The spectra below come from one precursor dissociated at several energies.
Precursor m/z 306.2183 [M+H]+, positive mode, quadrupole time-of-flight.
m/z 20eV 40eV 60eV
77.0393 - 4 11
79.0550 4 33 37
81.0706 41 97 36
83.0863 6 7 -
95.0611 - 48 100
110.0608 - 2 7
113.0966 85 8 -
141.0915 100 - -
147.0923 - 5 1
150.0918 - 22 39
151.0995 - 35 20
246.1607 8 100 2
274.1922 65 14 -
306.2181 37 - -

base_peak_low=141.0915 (C8H13O2+); base_peak_high=95.0611 (C5H7N2+)
- Fragment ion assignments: 274.1922 C16H24N3O+; 246.1607 C14H20N3O+; 151.0995 C9H13NO+; 150.0918 C9H12NO+; 141.0915 C8H13O2+; 113.0966 C7H13O+; 95.0611 C5H7N2+; 81.0706 C6H9+
- What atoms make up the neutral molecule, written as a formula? C17H27N3O2
- Can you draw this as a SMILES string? COCCC1(C(=O)N2CCC(Cc3cnn(C)c3)C2)CCC1
